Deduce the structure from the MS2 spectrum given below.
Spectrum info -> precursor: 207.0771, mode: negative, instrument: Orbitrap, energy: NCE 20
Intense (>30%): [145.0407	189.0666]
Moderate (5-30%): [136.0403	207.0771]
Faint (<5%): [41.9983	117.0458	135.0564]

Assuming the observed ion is [M-H]-, M is 207.0771 + 1.0073 = 208.0844 Da.
3 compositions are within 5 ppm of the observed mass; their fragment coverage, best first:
C10H12N2O3 -2.0 ppm, 100%
C5H13ClN6O +2.1 ppm, 1%
C8H14F2N2S -1.0 ppm, 0%
The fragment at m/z 117.0458 argues against C5H13ClN6O, since only C10H12N2O3 gives a fit, namely C7H5N2-.
Looks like C10H12N2O3 is the answer: fragments fit, -2.0 ppm, RDBE 6.
Can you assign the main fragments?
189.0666 C10H9N2O2-, loss of water (H2O)
145.0407 C8H5N2O-, loss of C2H6O2
135.0564 C7H7N2O-, loss of C3H4O2
Everything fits Anthraniloylalanin, C10H12N2O3, SMILES CC(NC(=O)c1ccccc1N)C(=O)O.
